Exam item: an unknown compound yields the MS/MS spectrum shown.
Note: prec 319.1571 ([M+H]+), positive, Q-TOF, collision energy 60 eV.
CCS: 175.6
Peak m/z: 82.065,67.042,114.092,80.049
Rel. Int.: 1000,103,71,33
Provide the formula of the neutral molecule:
C16H19FN4O2
Structure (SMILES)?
COC1CC(C(=O)Nc2cnn(-c3ccccc3F)c2)N(C)C1
